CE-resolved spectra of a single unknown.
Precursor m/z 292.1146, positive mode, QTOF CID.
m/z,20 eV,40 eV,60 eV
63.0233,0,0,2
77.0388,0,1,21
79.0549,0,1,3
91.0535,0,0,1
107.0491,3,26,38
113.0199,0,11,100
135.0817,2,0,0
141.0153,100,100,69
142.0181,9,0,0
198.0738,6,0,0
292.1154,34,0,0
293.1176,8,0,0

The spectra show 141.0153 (C7H3F2O+) as the strongest signal at low energy, with 113.0199 (C6H3F2+) taking its place at high energy.
Adduct	[M+H]+
Fragments	141.0153 C7H3F2O+; 113.0199 C6H3F2+; 107.0491 C7H7O+; 77.0388 C6H5+
Formula	C16H15F2NO2
Smiles	Fc1cc(F)ccc1C(=O)NCCCc1ccc(O)cc1
Name	2,4-difluoro-N-[3-(4-hydroxyphenyl)propyl]benzamide
